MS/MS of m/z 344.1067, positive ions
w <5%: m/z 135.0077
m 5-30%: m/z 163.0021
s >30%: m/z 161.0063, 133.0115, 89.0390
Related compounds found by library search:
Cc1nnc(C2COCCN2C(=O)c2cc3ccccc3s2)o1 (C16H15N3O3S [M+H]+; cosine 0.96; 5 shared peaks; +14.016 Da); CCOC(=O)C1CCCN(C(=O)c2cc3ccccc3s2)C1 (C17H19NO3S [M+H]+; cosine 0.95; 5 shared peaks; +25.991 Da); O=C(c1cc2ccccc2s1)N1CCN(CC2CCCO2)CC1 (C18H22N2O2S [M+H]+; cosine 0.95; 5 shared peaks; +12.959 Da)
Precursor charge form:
[M+H]+
Formula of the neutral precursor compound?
C17H17N3O3S
What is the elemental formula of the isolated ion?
C17H18N3O3S+
Write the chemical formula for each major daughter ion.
161.0063 C9H5OS+, 133.0115 C8H5S+
Top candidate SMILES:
COC1CC(c2nc(C)no2)N(C(=O)c2cc3ccccc3s2)C1
Which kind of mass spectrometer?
Bruker timsTOF Pro 2
CE:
60 eV
Collision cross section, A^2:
177.0
